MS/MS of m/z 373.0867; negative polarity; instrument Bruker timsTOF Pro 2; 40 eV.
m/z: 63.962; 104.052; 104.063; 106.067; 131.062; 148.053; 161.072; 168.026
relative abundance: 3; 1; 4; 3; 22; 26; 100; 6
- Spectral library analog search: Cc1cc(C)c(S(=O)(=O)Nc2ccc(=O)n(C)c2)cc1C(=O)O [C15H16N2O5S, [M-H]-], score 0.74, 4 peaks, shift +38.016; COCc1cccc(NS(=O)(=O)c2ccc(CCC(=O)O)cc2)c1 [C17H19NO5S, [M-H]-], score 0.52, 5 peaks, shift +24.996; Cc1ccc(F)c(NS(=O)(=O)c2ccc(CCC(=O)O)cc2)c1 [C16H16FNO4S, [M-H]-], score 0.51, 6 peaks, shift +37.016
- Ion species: [M-H]-
- State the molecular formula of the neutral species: C18H18N2O5S
- What's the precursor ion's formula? C18H17N2O5S-
- Which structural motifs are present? carboxylic acid, lactam, aniline nitrogen, sulfonamide, benzene ring
- Canonical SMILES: Cc1cc(C(=O)O)cc(S(=O)(=O)N2CC(=O)N(C)c3ccccc32)c1C
- Compound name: 3,4-dimethyl-5-[(4-methyl-3-oxo-1,2,3,4-tetrahydroquinoxalin-1-yl)sulfonyl]benzoic acid
